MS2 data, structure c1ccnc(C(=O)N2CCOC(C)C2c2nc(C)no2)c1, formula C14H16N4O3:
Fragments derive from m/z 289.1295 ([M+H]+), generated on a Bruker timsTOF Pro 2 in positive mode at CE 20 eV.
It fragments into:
strong (> 30 %): 205.0983
medium (5–30 %): 106.0294	271.1200	289.1302
weak (≤ 5 %): 78.0343	166.0983
Collision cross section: 162.8
